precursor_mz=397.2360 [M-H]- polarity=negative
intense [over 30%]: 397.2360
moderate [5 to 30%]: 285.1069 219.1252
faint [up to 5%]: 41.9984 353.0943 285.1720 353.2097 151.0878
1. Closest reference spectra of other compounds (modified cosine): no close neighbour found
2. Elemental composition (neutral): C21H30N6O2
3. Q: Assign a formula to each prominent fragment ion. 219.1252 C11H15N4O-
4. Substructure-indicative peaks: 41.9984 = cyanate
5. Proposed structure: Cc1cc(N2CCN(C(=O)c3n[nH]c4c3CC(C)OC4C)CC2)nc(C(C)C)n1
6. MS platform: Orbitrap ID-X
7. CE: NCE 20%
